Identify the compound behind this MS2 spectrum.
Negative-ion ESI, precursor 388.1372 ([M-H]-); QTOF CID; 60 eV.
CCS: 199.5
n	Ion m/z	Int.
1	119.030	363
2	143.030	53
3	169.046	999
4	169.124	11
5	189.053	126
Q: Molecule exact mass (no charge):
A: 389.1439
Q: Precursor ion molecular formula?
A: C21H20F2NO4-
Q: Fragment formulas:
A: 189.053 C12H7F2-; 169.046 C12H6F-
Q: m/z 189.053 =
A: C12H7F2-
Q: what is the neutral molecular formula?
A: C21H21F2NO4
Q: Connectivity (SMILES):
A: O=C(O)CCN(C(=O)c1ccc(-c2ccc(F)cc2)cc1F)C1CCOCC1
